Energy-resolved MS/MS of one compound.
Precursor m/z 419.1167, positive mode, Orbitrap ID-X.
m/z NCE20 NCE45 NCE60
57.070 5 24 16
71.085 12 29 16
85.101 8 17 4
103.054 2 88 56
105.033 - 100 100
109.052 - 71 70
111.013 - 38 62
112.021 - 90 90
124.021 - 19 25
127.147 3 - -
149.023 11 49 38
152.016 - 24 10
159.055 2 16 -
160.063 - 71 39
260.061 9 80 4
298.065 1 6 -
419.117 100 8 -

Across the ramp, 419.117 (C22H19N4O3S+) is the base peak at the low end and 105.033 (C7H5O+) at the high end.
Question: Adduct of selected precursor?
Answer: [M+H]+
Question: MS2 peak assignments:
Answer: 260.061 C13H12N2O2S+, 160.063 C9H8N2O+, 159.055 C9H7N2O+, 152.016 C7H6NOS+, 124.021 C6H6NS+, 112.021 C5H6NS+, 111.013 C5H5NS+, 109.052 C6H7NO+
Question: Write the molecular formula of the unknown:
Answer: C22H18N4O3S
Question: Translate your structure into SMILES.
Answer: O=C(CSc1ccncc1)Nc1ccc(OCc2nnc(-c3ccccc3)o2)cc1
Question: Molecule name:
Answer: N-{4-[(5-PHENYL-1,3,4-OXADIAZOL-2-YL)METHOXY]PHENYL}-2-(PYRIDIN-4-YLSULFANYL)ACETAMIDE
